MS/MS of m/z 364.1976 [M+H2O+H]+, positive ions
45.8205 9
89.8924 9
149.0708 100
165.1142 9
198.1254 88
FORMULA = C17H23N5O3
GROUPS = amide, lactam, pyrazole
SMILES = CNC(=O)C1CC(=O)N(C2CN(C(=O)c3cnn(CC4CC4)c3)C2)C1
INSTRUMENT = Bruker timsTOF Pro 2
COLLISION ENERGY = 20 eV
CCS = 187.4
